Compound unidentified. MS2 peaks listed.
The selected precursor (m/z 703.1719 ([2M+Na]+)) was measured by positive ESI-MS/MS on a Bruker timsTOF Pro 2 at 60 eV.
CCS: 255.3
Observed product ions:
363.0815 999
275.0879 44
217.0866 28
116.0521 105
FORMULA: C15H20N2O3S2
SMILES: CC(O)(CNS(=O)(=O)c1cccc2cc(C)cnc12)CSC
NAME: N-[2-hydroxy-2-methyl-3-(methylsulfanyl)propyl]-3-methylquinoline-8-sulfonamide
